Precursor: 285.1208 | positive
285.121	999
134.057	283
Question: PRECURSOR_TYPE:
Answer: [M+Na]+
Question: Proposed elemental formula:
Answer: C14H18N2O3
Question: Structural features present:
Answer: carboxylic acid; urea; benzene ring; piperidine
Question: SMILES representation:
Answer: Cc1cccc(NC(=O)N2CCCC(C(=O)O)C2)c1
Question: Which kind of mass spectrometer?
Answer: Orbitrap ID-X
Question: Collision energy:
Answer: stepped or merged NCE 20/30/60
